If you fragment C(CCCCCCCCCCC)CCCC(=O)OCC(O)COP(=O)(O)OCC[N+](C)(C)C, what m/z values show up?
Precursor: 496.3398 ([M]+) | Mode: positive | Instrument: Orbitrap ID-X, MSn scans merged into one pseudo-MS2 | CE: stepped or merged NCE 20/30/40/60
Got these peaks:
44.049, 12; 45.033, 24; 56.049, 5
57.070, 4; 58.065, 18; 59.073, 3
60.081, 30; 62.963, 2; 71.073, 31
86.096, 60; 98.984, 55; 104.107, 66
125.000, 57; 184.073, 100; 313.274, 2
478.329, 5; 496.339, 34
